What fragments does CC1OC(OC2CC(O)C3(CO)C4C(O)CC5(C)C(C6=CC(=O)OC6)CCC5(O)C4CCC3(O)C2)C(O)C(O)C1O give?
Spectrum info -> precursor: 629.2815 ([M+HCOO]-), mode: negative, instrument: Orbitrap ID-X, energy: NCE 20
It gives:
59.013 3
89.024 4
163.060 4
353.173 4
371.184 6
419.205 27
437.216 57
583.274 100
629.278 3
